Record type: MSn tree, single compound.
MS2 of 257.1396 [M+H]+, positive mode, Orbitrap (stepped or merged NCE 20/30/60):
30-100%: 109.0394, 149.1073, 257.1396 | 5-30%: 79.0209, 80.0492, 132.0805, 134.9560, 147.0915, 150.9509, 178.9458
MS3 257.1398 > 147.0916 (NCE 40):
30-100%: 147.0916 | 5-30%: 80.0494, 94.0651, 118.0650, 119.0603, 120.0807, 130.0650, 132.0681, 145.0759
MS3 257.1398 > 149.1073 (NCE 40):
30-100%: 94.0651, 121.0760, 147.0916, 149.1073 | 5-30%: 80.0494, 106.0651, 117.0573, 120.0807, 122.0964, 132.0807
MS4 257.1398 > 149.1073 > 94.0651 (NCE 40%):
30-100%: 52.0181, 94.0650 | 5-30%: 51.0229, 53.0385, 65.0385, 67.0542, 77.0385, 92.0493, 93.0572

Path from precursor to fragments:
C14H17N4O+ -(C5H6N2O)-> C9H11N2+
C14H17N4O+ -(C5H4N2O)-> C9H13N2+ -(C3H5N)-> C6H8N+
Formula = C14H16N4O
Smiles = Cc1[nH]ncc1C(=O)N1CCCC1c1cccnc1
